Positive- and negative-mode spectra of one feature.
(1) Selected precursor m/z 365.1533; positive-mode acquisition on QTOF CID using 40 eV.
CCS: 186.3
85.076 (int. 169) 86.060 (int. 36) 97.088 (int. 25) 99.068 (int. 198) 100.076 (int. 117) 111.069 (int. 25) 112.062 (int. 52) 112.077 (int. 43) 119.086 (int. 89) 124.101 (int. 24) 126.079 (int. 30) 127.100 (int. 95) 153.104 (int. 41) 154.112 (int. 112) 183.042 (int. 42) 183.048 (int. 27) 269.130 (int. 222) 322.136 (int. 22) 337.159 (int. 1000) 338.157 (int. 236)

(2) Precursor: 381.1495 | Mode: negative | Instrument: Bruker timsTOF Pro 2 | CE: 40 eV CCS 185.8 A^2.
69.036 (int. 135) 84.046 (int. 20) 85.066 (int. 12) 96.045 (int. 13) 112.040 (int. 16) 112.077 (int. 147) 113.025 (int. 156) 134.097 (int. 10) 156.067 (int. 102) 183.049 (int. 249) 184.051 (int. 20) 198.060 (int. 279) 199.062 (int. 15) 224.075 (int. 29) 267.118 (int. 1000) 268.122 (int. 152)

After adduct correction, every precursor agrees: 382.1566 from 365.1533 as [M+H-H2O]+; 382.1568 from 381.1495 as [M-H]-.
{"formula": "C18H26N2O5S", "fragments": "from the [M+H-H2O]+ precursor, 337.159 C17H25N2O3S+; 154.112 C8H14N2O+; 100.076 C5H10NO+; 99.068 C5H9NO+; 85.076 C4H9N2+", "smiles": "N1(S(=O)(=O)c2ccc(C(C)C)cc2)CCN(C(=O)CCCC(=O)O)CC1"}
